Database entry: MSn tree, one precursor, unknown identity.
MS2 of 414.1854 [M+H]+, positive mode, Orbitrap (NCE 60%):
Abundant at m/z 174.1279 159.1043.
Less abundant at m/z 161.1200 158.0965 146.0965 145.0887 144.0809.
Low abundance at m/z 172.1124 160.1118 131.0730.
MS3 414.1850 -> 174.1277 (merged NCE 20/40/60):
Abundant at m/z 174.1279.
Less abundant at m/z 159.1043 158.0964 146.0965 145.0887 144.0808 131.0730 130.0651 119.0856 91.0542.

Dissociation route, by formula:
C22H28N3O3S+ -(C10H12N2O3S)-> C12H16N+
Top-ranked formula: C22H27N3O3S
Candidate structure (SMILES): Cc1cc(C)c2c(c1)N(CC(=O)N1c3ccc(S(N)(=O)=O)cc3CC1C)CCC2
